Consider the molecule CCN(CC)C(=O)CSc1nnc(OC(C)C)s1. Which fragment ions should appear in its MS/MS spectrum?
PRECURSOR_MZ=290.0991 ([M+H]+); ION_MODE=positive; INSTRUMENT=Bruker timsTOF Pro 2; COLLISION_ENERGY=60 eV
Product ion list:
**dominant [over 30%]** 71.0244 72.0812 74.0966 76.9518 118.0687
**intermediate [5 to 30%]** 86.0969 87.0014 90.0375 102.9967 146.9692 174.9643
